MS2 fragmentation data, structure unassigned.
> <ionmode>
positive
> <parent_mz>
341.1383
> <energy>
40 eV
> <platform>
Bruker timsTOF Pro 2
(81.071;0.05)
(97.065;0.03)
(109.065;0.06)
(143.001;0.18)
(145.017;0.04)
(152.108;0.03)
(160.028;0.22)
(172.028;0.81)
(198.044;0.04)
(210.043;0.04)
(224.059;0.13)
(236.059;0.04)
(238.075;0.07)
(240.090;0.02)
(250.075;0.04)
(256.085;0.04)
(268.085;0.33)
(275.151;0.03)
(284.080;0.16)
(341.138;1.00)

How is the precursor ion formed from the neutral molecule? [M+H]+. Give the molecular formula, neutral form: C15H21ClN4O3. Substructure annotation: amide, methoxy, pyrrolidine, pyrimidine, aryl chloride. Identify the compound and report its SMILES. CCNC(=O)C12CCOCC1CN(c1nc(OC)ncc1Cl)C2.
